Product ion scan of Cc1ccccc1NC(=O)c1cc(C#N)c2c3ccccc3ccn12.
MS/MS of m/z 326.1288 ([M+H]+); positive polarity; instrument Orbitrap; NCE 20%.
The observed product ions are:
(219.0553,100) (326.1281,68) (193.0757,31) (266.0605,7)
